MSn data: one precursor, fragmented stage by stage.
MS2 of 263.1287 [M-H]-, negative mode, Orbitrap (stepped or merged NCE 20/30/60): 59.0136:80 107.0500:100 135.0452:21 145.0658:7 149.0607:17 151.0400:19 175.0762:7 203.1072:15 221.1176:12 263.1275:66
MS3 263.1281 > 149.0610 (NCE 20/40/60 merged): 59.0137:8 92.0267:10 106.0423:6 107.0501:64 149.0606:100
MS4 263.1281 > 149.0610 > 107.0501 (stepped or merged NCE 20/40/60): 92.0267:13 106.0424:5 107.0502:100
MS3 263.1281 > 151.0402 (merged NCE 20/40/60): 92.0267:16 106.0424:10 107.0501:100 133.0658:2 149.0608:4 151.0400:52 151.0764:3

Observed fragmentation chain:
C15H19O4- -(C6H10O2)-> C9H9O2- -(C2H2O)-> C7H7O-
Suggest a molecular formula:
C15H20O4
Which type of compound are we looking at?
Prenol lipids / Sesquiterpenoids
NP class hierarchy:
Terpenoids; Meroterpenoids
Name:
Ligustiphenol
Any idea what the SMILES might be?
OC(C)(C(=O)C=CC(C)(C)O)c1ccc(C)cc1O
Which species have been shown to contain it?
Ostericum grosseserratum
